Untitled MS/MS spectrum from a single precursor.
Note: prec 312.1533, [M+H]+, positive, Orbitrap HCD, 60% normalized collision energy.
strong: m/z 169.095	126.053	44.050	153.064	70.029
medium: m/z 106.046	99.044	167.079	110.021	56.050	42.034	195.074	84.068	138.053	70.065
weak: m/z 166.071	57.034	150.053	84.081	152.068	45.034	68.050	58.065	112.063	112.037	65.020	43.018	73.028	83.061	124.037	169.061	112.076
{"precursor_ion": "C12H21F3N3O3+", "formula": "C12H20F3N3O3", "smiles": "O=C(NCC1COCCO1)N1CCN(CC(F)(F)F)CC1"}
